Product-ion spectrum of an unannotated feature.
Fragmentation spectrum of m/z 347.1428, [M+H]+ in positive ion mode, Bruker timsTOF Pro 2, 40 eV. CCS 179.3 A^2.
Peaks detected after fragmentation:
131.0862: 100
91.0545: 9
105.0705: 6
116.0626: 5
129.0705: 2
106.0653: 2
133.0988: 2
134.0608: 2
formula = C18H22N2O3S
smiles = CC(Cc1ccc(C)cc1)C(=O)Nc1cccc(CS(N)(=O)=O)c1
